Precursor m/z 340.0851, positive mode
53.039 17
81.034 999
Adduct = [M+H]+
Candidate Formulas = C15H17NO6S (+0.5 ppm), C16H10FN5O3 (+3.1 ppm), C7H17Cl2F2N7O2 (-3.1 ppm), C8H20ClFN3O6P (+4.7 ppm); 45 CHNOPSFCl formulas within 5 ppm
Formula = C15H17NO6S
Groups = carboxylic acid, methoxy, sulfonamide, benzene ring, furan
Smiles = COc1ccc(S(=O)(=O)N(C)Cc2ccco2)c(CC(=O)O)c1
Instrument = Orbitrap ID-X
Collision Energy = NCE 20
